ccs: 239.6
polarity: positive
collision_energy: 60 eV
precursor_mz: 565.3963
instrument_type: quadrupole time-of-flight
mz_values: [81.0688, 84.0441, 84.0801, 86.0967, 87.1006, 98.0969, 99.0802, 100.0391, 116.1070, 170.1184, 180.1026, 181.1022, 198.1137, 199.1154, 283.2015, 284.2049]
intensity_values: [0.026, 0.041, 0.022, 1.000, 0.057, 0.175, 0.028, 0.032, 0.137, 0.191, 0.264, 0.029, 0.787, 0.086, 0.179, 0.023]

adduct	[2M+H]+
formula	C15H26N2O3
fragments	283.2015 C15H27N2O3+; 198.1137 C10H16NO3+; 180.1026 C10H14NO2+; 170.1184 C9H16NO2+; 86.0967 C5H12N+
diagnostic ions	84.0801 = tetrahydropyridinium (piperidine type)
smiles	CC(C)CN1CC(C(=O)N2CCCC(O)C2C)CC1=O
name	rac-4-[(2R,3R)-3-hydroxy-2-methylpiperidine-1-carbonyl]-1-(2-methylpropyl)pyrrolidin-2-one
